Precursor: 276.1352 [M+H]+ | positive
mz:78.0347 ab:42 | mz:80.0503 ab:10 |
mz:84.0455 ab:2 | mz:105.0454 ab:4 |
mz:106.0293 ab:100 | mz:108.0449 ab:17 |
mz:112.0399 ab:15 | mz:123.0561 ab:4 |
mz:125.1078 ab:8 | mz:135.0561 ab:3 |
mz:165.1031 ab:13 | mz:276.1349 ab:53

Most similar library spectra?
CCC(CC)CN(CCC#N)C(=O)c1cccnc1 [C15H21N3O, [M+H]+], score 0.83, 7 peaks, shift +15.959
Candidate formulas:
C14H17N3O3 (+3.4 ppm), C12H19F2N3S (+4.2 ppm), C11H21ClF3NO (+5.6 ppm), C14H17F4N (-6.5 ppm); 18 CHNOPSFCl formulas within 10 ppm
Formula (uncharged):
C14H17N3O3
Write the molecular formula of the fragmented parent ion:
C14H18N3O3+
Assigned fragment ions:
108.0449 C6H6NO+; 106.0293 C6H4NO+; 78.0347 C5H4N+
Substructure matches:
amide; imide; pyridine
Enter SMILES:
CCCN(C(=O)c1cccnc1)C1CC(=O)N(C)C1=O
Instrument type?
Bruker timsTOF Pro 2
Collision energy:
stepped 20/40/60 eV
CCS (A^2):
169.0
